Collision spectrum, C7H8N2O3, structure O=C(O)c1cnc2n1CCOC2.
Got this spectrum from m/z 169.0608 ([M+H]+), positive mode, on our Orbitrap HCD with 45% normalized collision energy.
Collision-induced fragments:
139.0501	100
125.0344	95
81.0444	95
169.0609	60
54.0336	27
95.0601	23
121.0395	20
93.0445	16
